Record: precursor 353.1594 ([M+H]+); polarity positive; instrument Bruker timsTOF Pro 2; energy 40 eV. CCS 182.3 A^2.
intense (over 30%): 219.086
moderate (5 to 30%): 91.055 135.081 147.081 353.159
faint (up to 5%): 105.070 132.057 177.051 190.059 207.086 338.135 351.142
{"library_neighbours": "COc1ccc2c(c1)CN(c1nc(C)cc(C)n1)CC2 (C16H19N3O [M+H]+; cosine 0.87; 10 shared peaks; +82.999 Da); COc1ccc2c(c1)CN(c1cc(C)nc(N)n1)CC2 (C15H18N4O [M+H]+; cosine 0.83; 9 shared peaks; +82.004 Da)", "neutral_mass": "352.1511", "formula": "C17H19F3N4O", "fragments": "338.135 C16H17F3N4O+, 219.086 C8H10F3N4+, 207.086 C7H10F3N4+, 190.059 C7H7F3N3+, 147.081 C10H11O+, 135.081 C9H11O+, 105.070 C8H9+, 91.055 C7H7+", "rdbe": "9", "smiles": "COc1ccc2c(c1)CN(c1nc(N(C)C)cc(C(F)(F)F)n1)CC2"}
